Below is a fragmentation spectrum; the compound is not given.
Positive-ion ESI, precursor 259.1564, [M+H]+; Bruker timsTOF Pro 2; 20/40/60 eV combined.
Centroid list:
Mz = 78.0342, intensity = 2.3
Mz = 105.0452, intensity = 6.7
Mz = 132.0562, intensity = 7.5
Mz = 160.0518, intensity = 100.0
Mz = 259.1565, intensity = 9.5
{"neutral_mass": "258.1481", "precursor_ion": "C14H19N4O+", "formula": "C14H18N4O", "smiles": "Cc1ccn2ncc(C(=O)N3C(C)CCC3C)c2n1"}
